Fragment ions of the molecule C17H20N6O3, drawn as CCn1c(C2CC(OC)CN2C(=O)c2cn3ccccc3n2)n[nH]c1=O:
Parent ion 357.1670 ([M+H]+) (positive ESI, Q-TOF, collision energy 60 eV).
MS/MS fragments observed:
90.0345 <193> | 117.0453 <572> C7H5N2+ | 136.0513 <84> C6H6N3O+ | 145.0404 <1000> C8H5N2O+
